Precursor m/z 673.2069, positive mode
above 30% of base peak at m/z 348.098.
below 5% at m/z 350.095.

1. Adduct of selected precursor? [2M+Na]+
2. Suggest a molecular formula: C16H20ClNO4
3. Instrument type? Bruker timsTOF Pro 2
4. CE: 40 eV
5. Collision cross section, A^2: 231.8
